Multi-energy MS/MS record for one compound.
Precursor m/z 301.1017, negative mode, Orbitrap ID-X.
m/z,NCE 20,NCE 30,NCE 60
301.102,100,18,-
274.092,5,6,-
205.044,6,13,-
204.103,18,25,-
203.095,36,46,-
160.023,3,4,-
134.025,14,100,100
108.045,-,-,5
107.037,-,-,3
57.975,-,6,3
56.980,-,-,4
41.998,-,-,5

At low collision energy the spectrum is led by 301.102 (C16H17N2O2S-); at high energy, 134.025 (C7H4NO2-) takes over.
{"adduct": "[M-H]-", "fragments": "205.044 C10H9N2OS-, 204.103 C12H14NO2-, 203.095 C12H13NO2-, 134.025 C7H4NO2-", "formula": "C16H18N2O2S", "smiles": "c1(NC(=O)C2CCCC2)cccc(OCc2cscn2)c1"}
